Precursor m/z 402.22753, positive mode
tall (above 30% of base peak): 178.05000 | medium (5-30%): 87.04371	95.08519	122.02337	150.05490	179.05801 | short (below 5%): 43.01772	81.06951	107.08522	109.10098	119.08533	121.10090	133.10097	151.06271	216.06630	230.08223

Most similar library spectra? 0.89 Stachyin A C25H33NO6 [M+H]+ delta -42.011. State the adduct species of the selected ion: [M+H]+. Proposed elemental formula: C23H31NO5. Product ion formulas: 179.05801 C9H9NO3+; 178.05000 C9H8NO3+; 150.05490 C8H8NO2+; 122.02337 C6H4NO2+; 87.04371 C4H7O2+. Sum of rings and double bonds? 9. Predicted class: Isoindolines. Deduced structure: CC1CCC2C(C)(C)C(O)C(O)CC2(C)C12Cc1c(O)cc3c(c1O2)CNC3=O. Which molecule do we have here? Chartarlactam J. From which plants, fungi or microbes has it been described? Stachybotrys chartarum. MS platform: Orbitrap ID-X. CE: 60% (normalized).
